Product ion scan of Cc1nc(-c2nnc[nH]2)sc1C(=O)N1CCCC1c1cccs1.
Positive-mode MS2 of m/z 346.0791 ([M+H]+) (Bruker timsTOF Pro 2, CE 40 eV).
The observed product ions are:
30-100% | 137.042, 166.031, 193.018
5-30% | 97.011, 103.055, 112.022, 165.023, 167.039, 210.044, 262.034, 346.080
0-5% | 70.996, 95.036, 111.997, 135.027, 180.048
Ion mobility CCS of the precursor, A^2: 176.1
